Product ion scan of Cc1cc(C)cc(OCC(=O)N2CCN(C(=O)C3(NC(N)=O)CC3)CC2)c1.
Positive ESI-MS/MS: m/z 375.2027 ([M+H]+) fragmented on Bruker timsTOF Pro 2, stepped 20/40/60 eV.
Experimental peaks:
Peak m/z	I	annotation
249.1611	100	C14H21N2O2+
332.1987	14	C18H26N3O3+
135.0812	10	C9H11O+
99.0562	10	C4H7N2O+
127.0510	9	C5H7N2O2+
358.1770	9	C19H24N3O4+
105.0704	7	C8H9+
375.2042	6	C19H27N4O4+
99.0919	6	C5H11N2+
206.1186	4	C12H16NO2+
87.0922	3	C4H11N2+
CCS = 179.5
